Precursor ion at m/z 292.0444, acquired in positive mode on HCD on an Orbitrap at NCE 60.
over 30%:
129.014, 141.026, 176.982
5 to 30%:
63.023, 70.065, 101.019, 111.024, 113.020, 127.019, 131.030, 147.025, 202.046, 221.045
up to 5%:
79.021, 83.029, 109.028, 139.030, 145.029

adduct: [M+H]+
neutral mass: 291.0377
precursor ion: C11H12F2NO4S+
fragments: 176.982 C6H3F2O2S+; 113.020 C6H3F2+; 70.065 C4H8N+; 63.023 C5H3+
diagnostic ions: 70.065 = pyrrolinium (proline/pyrrolidine immonium)
formula: C11H11F2NO4S
rdbe: 6
groups: carboxylic acid; sulfonamide; benzene ring; pyrrolidine; aryl fluoride
smiles: O=C(O)C1CCCN1S(=O)(=O)c1c(F)cccc1F
